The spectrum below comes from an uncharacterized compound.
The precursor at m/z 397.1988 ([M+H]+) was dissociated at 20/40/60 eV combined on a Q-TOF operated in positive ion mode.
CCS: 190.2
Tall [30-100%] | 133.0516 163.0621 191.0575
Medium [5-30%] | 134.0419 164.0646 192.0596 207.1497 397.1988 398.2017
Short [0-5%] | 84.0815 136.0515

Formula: C20H24N6O3
Smiles: COc1cccc(NC2CCN(C(=O)Cn3cnc4c(cnn4C)c3=O)CC2)c1
